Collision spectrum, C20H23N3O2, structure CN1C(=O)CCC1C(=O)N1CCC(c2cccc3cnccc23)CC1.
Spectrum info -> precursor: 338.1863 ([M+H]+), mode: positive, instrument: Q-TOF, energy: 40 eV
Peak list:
"Ion m/z","Abund"
"98.060","1000"
"170.096","108"
"213.141","85"
"168.080","53"
"241.134","41"
"70.064","35"
"170.092","34"
"84.083","22"
Ion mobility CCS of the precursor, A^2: 183.4
